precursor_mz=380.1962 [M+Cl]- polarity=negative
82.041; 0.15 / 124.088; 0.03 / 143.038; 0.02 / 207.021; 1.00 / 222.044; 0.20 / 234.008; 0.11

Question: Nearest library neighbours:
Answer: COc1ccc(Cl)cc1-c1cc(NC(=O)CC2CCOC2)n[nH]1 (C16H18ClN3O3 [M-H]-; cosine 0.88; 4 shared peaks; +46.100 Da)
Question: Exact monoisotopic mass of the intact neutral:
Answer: 345.2277
Question: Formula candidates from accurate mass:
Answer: C16H31N3O5 (+1.2 ppm), C17H35N3S2 (-1.3 ppm), C17H27N7O (-2.6 ppm); 7 CHNOPSFCl formulas within 5 ppm
Question: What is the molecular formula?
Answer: C17H27N7O
Question: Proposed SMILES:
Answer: CCCn1nccc1NC(=O)NC1CCCN(c2cc(C)nn2C)C1
Question: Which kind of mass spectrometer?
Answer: Orbitrap ID-X
Question: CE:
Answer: 60% (normalized)
